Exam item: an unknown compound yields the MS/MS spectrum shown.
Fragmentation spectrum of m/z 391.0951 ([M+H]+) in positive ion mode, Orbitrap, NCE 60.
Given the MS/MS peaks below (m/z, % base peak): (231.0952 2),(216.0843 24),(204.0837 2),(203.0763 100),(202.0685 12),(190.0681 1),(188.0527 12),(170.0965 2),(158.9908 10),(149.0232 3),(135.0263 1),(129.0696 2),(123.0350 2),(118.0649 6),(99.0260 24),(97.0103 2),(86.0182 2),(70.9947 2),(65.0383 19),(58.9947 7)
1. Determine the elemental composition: C19H19FN2O2S2
2. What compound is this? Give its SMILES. Cc1cccc(-c2nc(C)c(CCNS(=O)(=O)c3ccccc3F)s2)c1
